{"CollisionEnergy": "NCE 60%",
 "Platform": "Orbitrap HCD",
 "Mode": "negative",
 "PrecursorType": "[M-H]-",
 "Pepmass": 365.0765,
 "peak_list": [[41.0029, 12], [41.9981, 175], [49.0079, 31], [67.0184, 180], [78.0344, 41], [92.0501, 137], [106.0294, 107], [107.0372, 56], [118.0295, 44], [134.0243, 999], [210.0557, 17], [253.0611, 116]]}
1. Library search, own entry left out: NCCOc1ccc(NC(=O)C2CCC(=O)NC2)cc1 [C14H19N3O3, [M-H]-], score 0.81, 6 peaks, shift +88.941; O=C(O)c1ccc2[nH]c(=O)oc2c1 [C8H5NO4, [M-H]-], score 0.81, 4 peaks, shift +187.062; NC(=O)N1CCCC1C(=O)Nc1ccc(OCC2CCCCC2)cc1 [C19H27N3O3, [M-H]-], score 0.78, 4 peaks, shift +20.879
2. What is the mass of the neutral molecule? 366.0852
3. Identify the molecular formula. C19H14N2O6
4. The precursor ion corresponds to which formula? C19H13N2O6-
5. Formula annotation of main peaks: 253.0611 C14H9N2O3-; 134.0243 C7H4NO2-; 118.0295 C7H4NO-; 107.0372 C6H5NO-; 106.0294 C6H4NO-; 92.0501 C6H6N-; 67.0184 C4H3O-; 41.9981 CNO-
6. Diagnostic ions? 41.9981 = cyanate
7. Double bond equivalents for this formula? 14
8. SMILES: O=C(Nc1ccc(O)c(C(=O)O)c1)c1cccc(NC(=O)c2ccco2)c1
